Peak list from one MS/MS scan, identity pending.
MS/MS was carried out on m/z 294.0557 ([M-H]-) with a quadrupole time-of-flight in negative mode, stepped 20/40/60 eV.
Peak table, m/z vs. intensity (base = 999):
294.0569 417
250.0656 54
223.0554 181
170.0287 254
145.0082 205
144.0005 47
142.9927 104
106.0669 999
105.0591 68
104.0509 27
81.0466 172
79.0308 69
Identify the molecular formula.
C12H13N3O4S
Compound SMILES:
Cc1ccc(NS(=O)(=O)c2cnn(C)c2)cc1C(=O)O
